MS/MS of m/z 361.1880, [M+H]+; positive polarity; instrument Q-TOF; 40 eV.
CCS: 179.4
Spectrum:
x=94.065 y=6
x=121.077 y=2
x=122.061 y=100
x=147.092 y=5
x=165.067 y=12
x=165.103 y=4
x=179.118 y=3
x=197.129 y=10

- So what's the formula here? C18H24N4O4
- Enter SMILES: COCCn1cc(C2OCCC2C(=O)NCc2ccc(OC)nc2)cn1
